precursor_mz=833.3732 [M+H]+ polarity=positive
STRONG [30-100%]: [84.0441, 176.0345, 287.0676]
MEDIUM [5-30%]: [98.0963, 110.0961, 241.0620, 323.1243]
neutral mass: 832.3657
formula: C43H48N10O8
fragments: 84.0441 C4H6NO+
smiles: C1CC(N2C(=O)c3cccc(OCC(=O)NCCCCN4CCN(c5ccc(Nc6ncc7c(C)c(C(C)=O)c(=O)n(C8CCCC8)c7n6)nc5)CC4)c3C2=O)C(=O)NC1=O
name: BSJ-03-204
instrument: Orbitrap ID-X
collision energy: NCE 60
